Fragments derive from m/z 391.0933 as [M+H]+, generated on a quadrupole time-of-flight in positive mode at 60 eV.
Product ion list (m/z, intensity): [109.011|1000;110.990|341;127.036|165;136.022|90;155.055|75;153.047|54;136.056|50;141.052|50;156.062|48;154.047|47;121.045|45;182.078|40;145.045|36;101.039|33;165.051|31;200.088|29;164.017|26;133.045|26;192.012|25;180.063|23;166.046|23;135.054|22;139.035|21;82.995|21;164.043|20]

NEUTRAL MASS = 390.0850
PRECURSOR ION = C19H17F2N2O3S+
FORMULA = C19H16F2N2O3S
NAME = 1-[2-(2,4-difluorophenyl)morpholin-4-yl]-2-[2-(thiophen-2-yl)-1,3-oxazol-4-yl]ethan-1-one
SMILES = O=C(Cc1coc(-c2cccs2)n1)N1CCOC(c2ccc(F)cc2F)C1
